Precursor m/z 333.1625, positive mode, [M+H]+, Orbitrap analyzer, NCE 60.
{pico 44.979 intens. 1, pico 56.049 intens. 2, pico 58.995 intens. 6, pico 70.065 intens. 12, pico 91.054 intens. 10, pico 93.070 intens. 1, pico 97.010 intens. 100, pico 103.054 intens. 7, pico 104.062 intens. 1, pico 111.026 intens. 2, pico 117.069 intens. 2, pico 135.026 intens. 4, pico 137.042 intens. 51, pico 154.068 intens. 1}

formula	C18H24N2O2S
diagnostic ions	91.054 = benzyl/tropylium
smiles	c1(CCCNC(=O)NCC(C)(O)Cc2ccsc2)ccccc1
name	3-{2-hydroxy-2-[(thiophen-3-yl)methyl]propyl}-1-(3-phenylpropyl)urea
